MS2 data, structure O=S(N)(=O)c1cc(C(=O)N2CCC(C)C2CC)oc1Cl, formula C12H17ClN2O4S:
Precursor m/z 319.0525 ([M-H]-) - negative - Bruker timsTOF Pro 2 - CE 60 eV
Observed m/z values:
Tall	77.9663	91.9905	92.9978	160.0400	204.1034
Medium	65.0035	105.0341	132.0450	133.0162	146.0237	147.0320	164.1072
Short	63.9960	106.0662	120.0085	134.0246	147.0674	162.0555	174.0549	175.0631
